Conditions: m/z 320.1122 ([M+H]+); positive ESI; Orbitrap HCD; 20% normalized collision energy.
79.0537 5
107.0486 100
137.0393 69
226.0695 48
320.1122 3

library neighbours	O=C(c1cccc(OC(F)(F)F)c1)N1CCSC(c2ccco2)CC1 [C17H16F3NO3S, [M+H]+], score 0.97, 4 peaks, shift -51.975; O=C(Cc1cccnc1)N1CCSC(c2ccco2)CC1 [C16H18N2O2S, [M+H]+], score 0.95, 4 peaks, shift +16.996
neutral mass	319.1042
formula	C17H18FNO2S
fragments	226.0695 C11H13FNOS+; 137.0393 C8H6FO+; 107.0486 C7H7O+
smiles	Cc1ccc(C(=O)N2CCSC(c3ccco3)CC2)cc1F
